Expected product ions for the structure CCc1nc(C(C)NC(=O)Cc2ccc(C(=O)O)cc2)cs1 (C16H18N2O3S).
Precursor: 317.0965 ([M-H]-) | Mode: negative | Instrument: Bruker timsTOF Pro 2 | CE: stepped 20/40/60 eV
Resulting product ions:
Big peaks [> 30 %]: m/z 138.038 [C7H8NS-] / 317.096 [C16H17N2O3S-]
Mid-size peaks [5–30 %]: m/z 109.040 / 116.050 [C8H6N-] / 135.045 [C8H7O2-] / 141.025 / 155.064 [C7H11N2S-] / 184.077
Collision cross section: 198.7
